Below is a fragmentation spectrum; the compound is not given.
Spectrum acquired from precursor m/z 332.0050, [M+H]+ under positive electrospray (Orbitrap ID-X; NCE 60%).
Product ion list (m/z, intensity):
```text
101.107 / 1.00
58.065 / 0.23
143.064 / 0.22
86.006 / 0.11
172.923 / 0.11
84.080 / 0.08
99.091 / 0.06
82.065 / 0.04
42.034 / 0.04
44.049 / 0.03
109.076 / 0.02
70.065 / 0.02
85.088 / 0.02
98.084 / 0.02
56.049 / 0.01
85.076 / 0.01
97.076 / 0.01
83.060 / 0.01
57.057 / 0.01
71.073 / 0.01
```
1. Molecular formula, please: C11H14BrN3O2S
2. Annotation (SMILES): N1(C(=S)NC(=O)c2ccc(Br)o2)CCN(C)CC1
3. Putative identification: 5-bromo-N-[(4-methyl-1-piperazinyl)carbothioyl]-2-furamide
